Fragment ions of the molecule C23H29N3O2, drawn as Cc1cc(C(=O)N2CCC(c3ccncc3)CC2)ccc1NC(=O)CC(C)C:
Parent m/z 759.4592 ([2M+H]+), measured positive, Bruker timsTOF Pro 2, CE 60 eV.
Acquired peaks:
380.234 100 C23H30N3O2+
218.119 9 C13H16NO2+
134.060 5 C8H8NO+
296.175 4 C18H22N3O+
Ion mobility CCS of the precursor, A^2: 284.0
